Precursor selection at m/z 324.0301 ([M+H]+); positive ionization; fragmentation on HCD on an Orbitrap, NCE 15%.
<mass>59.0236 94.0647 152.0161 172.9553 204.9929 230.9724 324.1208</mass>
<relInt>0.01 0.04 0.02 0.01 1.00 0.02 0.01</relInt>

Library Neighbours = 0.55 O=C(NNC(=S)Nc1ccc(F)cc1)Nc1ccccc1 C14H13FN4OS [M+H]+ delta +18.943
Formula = C14H11Cl2N3O2
Fragments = 204.9929 C7H7Cl2N2O+; 94.0647 C6H8N+
Smiles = O=C(NNC(=O)c1ccc(Cl)cc1Cl)Nc1ccccc1
